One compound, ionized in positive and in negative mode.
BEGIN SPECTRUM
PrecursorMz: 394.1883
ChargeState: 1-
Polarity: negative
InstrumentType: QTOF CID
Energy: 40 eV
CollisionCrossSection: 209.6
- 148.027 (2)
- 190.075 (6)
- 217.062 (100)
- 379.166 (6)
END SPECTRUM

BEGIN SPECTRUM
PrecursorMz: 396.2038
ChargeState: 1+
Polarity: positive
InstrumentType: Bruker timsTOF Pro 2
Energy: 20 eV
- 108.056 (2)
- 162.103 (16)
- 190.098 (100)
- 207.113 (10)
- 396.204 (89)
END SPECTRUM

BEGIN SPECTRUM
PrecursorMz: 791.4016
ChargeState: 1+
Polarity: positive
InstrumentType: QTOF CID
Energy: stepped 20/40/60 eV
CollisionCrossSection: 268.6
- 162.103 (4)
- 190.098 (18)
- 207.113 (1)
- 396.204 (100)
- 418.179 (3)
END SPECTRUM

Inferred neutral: 395.1956 from 394.1883 as [M-H]-; 395.1965 from 396.2038 as [M+H]+; 395.1972 from 791.4016 as [2M+H]+
{"formula": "C21H25N5O3", "fragments": "from the [2M+H]+ precursor, 396.204 C21H26N5O3+, 190.098 C10H12N3O+, 162.103 C9H12N3+", "smiles": "COc1ccc(NC(=O)C2CCN(c3ncccn3)CC2)cc1N1CCCC1=O"}
